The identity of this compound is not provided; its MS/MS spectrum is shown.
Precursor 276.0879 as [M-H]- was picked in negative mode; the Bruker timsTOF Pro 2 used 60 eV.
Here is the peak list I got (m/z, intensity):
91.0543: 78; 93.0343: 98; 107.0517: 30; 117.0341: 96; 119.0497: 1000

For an [M-H]- ion, the uncharged species has mass 276.0879 + 1.0073 = 277.0952 Da.
Elemental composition C14H15NO5 (+0.6 ppm, RDBE 8), picked from 22 formulas within 10 ppm.
My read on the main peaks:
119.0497 C8H7O-, loss of C6H7NO4
117.0341 C8H5O-, loss of C6H9NO4
107.0517 C7H7O-, loss of C7H7NO4
93.0343 C6H5O-, loss of C8H9NO4
91.0543 C7H7-, loss of C7H7NO5
Candidate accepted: O=C(O)C1COCCN1C(=O)C1Cc2ccccc2O1, C14H15NO5.
